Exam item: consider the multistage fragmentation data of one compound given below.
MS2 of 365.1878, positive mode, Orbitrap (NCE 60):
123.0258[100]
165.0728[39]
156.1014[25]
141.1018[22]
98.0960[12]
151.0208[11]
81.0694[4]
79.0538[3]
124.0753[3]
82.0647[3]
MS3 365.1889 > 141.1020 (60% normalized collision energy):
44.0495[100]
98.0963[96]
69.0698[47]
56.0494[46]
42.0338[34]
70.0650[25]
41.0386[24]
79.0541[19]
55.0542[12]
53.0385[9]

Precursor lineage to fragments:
C19H29N2O3S+ -(C12H16O2S)-> C7H13N2O+
Q: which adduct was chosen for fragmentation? [M+H]+. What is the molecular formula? C19H28N2O3S. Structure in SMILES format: COC(=O)N1CCC(CNC(=O)Cc2ccc(SC(C)C)cc2)CC1.
